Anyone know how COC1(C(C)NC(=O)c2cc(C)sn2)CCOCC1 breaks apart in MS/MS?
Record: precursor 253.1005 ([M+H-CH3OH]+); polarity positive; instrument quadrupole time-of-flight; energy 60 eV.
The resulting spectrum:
MZ 126.001 INT 1.000 C5H4NOS+
MZ 98.006 INT 0.846 C4H4NS+
MZ 77.040 INT 0.223
MZ 70.995 INT 0.272
MZ 69.976 INT 0.213
